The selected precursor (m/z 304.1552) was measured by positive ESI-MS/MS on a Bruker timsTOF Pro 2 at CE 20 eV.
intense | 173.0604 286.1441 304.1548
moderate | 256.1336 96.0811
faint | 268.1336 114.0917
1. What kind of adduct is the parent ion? [M+H]+
2. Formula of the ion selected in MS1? C17H22NO4+
3. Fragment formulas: 286.1441 C17H20NO3+; 268.1336 C17H18NO2+; 256.1336 C16H18NO2+; 173.0604 C11H9O2+; 114.0917 C6H12NO+; 96.0811 C6H10N+
4. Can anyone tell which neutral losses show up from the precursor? H2O (water) to 286.1441, H4O2 (two waters) to 268.1336
5. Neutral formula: C17H21NO4
6. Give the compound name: 1-(5-ethyl-1-benzofuran-3-carbonyl)-3-(hydroxymethyl)piperidin-3-ol
7. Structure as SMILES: CCc1ccc2occ(C(=O)N3CCCC(O)(CO)C3)c2c1
